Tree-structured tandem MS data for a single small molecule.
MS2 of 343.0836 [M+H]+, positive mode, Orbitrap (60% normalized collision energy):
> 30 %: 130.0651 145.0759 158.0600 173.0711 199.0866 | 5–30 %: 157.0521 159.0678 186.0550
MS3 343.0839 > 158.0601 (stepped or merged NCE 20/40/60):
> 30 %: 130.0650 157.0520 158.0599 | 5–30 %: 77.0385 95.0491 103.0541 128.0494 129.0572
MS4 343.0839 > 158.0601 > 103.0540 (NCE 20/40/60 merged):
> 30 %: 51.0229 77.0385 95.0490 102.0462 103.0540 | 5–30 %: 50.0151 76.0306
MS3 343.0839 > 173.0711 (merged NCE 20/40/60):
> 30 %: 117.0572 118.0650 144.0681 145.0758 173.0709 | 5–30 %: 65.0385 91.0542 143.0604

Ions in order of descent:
C18H16ClN2O3+ -(C8H8ClNO2)-> C10H8NO+ -(C2HNO)-> C8H7+
C18H16ClN2O3+ -(C8H7ClO2)-> C10H9N2O+
Question: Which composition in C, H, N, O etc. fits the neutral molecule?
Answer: C18H15ClN2O3
Question: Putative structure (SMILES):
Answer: O=C(COc1ccc(Cl)cc1)NCc1cccnc1-c1ccco1
